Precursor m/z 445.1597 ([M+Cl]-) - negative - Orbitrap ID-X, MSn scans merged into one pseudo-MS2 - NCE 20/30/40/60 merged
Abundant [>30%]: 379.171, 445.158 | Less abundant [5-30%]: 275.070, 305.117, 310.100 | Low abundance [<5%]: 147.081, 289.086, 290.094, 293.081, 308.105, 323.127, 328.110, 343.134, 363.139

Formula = C22H28F2O5
Rdbe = 8
Class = Steroids and steroid derivatives / Hydroxysteroids
Groups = ketone; alcohol; steroid-type tetracycle
Smiles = CC1CC2C3CC(F)C4=CC(=O)C=CC4(C)C3(F)C(O)CC2(C)C1(O)C(=O)CO
